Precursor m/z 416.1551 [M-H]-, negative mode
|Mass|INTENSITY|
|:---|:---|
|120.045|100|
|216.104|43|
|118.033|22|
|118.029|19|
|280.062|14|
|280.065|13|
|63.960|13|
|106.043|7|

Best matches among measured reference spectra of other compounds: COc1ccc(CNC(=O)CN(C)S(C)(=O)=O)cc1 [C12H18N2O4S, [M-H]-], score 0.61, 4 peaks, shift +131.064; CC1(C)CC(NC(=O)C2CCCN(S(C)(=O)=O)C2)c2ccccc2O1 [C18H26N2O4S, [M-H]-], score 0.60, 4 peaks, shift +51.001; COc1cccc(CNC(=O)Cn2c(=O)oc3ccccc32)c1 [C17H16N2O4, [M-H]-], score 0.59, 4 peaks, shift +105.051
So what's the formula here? C22H27NO5S
Output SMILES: COc1ccc(CC(NC(=O)CC2CCS(=O)(=O)C2)c2ccc(OC)cc2)cc1
MS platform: Bruker timsTOF Pro 2
Which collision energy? 60 eV
CCS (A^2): 205.7
